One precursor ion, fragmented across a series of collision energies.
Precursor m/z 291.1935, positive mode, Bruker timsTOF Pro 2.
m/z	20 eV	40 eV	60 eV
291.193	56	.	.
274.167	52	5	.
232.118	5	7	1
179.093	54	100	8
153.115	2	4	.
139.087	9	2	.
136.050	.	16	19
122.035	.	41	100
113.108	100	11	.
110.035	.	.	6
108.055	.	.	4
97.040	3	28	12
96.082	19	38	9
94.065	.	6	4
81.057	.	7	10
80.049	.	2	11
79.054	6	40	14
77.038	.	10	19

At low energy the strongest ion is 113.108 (C6H13N2+), but at high energy 122.035 (C5H4N3O+) outgrows it.
Which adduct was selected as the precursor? [M+H]+
Which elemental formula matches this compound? C14H22N6O
Structure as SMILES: CN1CCn2nc(NC(=O)N3CC4CCC4(N)C3)cc2C1
